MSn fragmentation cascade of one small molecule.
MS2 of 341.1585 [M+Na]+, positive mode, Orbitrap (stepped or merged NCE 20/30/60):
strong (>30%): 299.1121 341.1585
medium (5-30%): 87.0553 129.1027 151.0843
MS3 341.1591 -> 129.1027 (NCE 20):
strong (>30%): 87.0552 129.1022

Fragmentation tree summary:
C16H22N4NaO3+ -(C10H9N2NaO2)-> C6H13N2O+
Best-fit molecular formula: C16H22N4O3. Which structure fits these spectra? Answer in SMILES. CCOc1ccc(-c2noc(CN(CC(N)=O)C(C)C)n2)cc1.
